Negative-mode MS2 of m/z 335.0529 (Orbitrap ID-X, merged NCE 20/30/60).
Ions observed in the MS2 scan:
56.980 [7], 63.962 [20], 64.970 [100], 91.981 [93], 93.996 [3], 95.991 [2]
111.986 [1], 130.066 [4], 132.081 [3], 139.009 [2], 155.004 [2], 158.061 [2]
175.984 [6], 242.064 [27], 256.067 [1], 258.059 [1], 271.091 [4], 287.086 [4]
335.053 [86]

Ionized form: [M-H]-. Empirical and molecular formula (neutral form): C15H16N2O3S2. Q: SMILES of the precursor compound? C1CN(C(=O)c2cc(S(=O)(=O)NC)cs2)c2c(C)cccc21.
